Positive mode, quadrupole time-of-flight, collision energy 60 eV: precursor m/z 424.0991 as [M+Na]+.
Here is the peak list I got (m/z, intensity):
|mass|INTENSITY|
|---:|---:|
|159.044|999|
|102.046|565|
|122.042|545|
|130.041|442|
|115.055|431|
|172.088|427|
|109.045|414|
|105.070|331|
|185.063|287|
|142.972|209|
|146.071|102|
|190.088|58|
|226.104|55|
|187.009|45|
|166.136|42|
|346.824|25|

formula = C21H20FNO4S
smiles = c1(CN(C(=O)c2oc3ccccc3c2C)C2CCS(=O)(=O)C2)ccccc1F
